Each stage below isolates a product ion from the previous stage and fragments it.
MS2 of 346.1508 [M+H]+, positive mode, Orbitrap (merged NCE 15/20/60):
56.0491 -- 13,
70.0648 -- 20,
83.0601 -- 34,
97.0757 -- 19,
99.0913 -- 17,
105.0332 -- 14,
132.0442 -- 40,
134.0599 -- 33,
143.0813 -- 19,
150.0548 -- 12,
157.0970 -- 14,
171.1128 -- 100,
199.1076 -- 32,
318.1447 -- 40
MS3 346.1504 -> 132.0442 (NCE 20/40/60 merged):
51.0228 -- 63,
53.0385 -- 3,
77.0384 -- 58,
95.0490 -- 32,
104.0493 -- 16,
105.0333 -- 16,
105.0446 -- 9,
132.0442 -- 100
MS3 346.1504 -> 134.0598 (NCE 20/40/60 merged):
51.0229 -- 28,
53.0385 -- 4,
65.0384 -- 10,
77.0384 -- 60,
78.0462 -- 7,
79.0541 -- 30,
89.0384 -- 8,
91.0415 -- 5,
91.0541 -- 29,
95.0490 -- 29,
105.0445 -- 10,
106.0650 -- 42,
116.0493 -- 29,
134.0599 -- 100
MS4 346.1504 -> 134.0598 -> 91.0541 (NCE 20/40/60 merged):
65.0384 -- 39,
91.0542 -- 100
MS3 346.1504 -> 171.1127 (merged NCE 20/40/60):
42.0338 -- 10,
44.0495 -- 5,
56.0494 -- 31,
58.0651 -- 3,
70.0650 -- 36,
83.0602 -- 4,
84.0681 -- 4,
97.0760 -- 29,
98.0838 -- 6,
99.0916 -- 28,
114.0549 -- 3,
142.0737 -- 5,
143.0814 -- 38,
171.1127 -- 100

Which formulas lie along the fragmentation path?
C16H20N5O4+ -(C8H5N3O2)-> C8H15N2O2+
Formula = C16H19N5O4
Smiles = CCOC(=O)N1CCN(C(=O)Cn2nnc3ccccc3c2=O)CC1
